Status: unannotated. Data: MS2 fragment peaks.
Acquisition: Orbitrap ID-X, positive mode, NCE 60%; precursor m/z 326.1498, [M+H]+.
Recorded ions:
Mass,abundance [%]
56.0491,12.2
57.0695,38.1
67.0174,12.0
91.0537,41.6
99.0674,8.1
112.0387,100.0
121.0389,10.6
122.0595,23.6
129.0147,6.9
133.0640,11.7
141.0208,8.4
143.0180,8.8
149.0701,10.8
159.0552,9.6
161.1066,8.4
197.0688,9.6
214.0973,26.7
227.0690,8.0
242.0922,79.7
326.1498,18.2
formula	C18H19N3O3
smiles	Cc1cc(NC(=O)CC(C)C)cc(-c2nc3ncccc3o2)c1O
